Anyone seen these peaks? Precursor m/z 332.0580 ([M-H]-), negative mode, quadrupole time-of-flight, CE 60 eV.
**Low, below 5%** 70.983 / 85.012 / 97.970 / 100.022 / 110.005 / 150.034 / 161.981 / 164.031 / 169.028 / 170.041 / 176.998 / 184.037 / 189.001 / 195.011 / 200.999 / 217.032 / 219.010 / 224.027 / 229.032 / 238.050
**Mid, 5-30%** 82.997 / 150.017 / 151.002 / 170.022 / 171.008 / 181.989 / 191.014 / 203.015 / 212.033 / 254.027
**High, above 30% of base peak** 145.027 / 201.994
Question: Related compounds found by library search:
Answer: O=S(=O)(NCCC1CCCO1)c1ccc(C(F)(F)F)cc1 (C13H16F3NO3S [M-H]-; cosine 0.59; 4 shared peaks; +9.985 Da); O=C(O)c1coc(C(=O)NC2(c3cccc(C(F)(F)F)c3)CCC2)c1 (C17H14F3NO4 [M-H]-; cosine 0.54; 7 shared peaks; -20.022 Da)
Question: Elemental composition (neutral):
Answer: C14H14F3NO3S
Question: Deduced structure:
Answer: COC(=O)C1(NC(=O)c2ccc(C(F)(F)F)cc2)CCSC1
